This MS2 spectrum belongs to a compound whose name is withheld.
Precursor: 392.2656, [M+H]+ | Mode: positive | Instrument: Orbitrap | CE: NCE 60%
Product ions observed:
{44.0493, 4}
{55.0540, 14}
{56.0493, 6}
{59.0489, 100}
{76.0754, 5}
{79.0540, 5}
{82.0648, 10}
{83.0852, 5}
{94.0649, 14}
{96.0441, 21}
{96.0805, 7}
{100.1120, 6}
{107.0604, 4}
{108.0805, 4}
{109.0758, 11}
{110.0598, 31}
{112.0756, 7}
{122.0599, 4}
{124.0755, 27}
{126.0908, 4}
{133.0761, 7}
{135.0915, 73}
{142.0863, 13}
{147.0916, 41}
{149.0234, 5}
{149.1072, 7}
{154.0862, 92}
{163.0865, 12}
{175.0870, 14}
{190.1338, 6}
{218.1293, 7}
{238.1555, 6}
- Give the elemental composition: C20H33N5O3
- What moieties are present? lactam; methoxy; urea; pyrazole
- Enter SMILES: c1nn(C)c(C)c1C1C(CNC(=O)N2CC(C)(CC)C2)CC(=O)N1CCOC
